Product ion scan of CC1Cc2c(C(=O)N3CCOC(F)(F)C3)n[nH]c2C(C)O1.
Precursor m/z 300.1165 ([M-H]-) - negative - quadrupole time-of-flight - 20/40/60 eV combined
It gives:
82.030(12) / 107.058(3) /
107.062(13) / 108.009(11) /
161.074(6) / 205.025(6) /
216.077(36) / 232.110(8) /
260.104(100)
Ion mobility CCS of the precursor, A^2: 246.9
